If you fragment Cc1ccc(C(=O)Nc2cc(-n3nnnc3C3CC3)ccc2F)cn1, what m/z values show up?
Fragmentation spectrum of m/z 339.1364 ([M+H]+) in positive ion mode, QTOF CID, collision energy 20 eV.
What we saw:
w (≤ 5 %): m/z 134.096; 191.084; 256.088; 271.100; 291.126
m (5–30 %): m/z 92.050; 244.089; 270.092; 339.137
s (> 30 %): m/z 120.045; 293.120; 296.120; 311.131
Ion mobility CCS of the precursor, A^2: 178.6
